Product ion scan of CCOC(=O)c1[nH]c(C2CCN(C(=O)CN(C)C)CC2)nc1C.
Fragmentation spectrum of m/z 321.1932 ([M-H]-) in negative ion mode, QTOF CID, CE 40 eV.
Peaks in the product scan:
strong (>30%): 164.119 236.140
medium (5-30%): 135.093 162.102 179.083 208.109
weak (<5%): 107.061 234.124
Ion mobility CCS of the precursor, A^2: 199.2
